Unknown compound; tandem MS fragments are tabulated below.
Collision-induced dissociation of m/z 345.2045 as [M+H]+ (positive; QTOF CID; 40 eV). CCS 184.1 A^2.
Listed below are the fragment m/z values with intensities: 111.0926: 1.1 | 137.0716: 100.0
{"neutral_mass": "344.1961", "precursor_ion": "C17H25N6O2+", "fragments": "137.0716 C7H9N2O+", "formula": "C17H24N6O2", "rdbe": "9", "groups": "amide; pyrazole", "smiles": "Cc1nn(C)c(C)c1C(=O)NCC1CCC(c2nc(C3CC3)n[nH]2)O1"}
